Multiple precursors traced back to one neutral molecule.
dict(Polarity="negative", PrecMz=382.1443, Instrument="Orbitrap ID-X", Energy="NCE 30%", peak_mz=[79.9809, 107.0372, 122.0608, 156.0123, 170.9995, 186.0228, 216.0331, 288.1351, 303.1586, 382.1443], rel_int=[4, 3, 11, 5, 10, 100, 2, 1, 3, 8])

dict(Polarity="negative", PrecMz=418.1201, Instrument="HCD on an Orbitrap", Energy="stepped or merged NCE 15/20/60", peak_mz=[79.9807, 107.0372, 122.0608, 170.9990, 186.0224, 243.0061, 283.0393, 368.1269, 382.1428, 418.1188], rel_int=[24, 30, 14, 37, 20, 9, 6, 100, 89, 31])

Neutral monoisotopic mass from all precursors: 383.1516 from 382.1443 as [M-H]-, 383.1507 from 418.1201 as [M+Cl]-.
Which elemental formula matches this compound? C17H25N3O5S. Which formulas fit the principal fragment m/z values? from the [M-H]- precursor, 186.0228 C7H8NO3S-, 170.9995 C6H5NO3S-, 156.0123 C6H6NO2S-, 122.0608 C7H8NO-, 79.9809 H2NO2S-. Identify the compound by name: Veralipride. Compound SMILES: C=CCN1CCCC1CNC(=O)c1cc(S(N)(=O)=O)cc(OC)c1OC.
